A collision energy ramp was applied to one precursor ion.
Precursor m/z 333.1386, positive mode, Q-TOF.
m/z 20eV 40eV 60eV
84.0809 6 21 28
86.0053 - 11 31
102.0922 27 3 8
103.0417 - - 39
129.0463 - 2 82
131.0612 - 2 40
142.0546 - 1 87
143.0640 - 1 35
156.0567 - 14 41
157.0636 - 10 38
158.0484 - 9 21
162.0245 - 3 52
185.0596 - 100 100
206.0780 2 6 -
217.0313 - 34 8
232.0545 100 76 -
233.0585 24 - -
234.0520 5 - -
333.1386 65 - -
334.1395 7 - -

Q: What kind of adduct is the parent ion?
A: [M+H]+
Q: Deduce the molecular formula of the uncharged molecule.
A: C16H20N4O2S
Q: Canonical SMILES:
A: CSc1cnn(-c2ccccc2)c1NC(=O)N1CCC(O)CC1
Q: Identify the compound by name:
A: 4-hydroxy-N-[4-(methylsulfanyl)-1-phenyl-1H-pyrazol-5-yl]piperidine-1-carboxamide
